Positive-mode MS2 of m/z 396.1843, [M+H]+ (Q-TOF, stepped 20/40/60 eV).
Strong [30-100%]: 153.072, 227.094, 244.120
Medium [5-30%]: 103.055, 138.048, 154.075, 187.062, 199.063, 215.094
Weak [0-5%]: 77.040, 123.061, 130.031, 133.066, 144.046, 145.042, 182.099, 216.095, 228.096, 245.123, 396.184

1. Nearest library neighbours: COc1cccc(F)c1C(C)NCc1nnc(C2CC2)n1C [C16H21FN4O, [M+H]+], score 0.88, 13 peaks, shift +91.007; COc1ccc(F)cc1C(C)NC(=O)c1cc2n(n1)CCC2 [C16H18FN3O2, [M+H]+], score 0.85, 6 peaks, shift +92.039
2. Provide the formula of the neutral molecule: C21H22FN5O2
3. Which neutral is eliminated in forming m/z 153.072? C12H13N5O
4. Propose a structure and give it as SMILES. CCn1c(=O)c2ccccc2n2c(CNC(C)c3c(F)cccc3OC)nnc12
